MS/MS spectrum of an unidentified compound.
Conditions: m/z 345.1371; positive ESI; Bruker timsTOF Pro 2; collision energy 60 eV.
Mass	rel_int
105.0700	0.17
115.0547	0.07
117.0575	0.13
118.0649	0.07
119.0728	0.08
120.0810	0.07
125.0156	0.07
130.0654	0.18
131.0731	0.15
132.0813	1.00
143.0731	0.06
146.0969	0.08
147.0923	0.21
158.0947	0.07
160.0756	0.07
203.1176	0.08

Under [M+H]+, neutral M equals 345.1371 - 1.0073 = 344.1298 Da.
Elemental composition C19H21ClN2O2 (+1.9 ppm, RDBE 10), picked from 74 formulas within 10 ppm.
MS2 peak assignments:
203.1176 C12H15N2O+, loss of C7H7ClO
147.0923 C9H11N2+, loss of C10H11ClO2
146.0969 C10H12N+, loss of C9H10ClNO2
132.0813 C9H10N+, loss of C10H12ClNO2
131.0731 C9H9N+, loss of C10H13ClNO2
130.0654 C9H8N+, loss of C10H14ClNO2
119.0728 C8H9N+, loss of C11H13ClNO2
117.0575 C8H7N+, loss of C11H15ClNO2
105.0700 C8H9+, loss of C11H13ClN2O2
Substructure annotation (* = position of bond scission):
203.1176 *C(C)C(=O)Nc1cccc2c1CNCC2
147.0923 *Nc1cccc2c1CNCC2
132.0813 *c1cccc2c1CNCC2
131.0731 *c1cccc2c1CNCC2
The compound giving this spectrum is 2-(4-chloro-3-methylphenoxy)-N-(1,2,3,4-tetrahydroisoquinolin-8-yl)propanamide, C19H21ClN2O2, SMILES Cc1cc(OC(C)C(=O)Nc2cccc3c2CNCC3)ccc1Cl.
